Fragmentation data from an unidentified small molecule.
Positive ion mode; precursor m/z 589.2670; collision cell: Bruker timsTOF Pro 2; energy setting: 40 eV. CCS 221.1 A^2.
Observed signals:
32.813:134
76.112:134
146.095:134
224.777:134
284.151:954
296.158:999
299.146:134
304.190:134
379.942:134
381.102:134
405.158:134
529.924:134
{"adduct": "[2M+Na]+", "formula": "C15H19F2NO2", "smiles": "O=C(NC(C)c1ccc(F)c(F)c1)C1OC(C)CC1C", "name": "N-[1-(3,4-difluorophenyl)ethyl]-3,5-dimethyloxolane-2-carboxamide"}
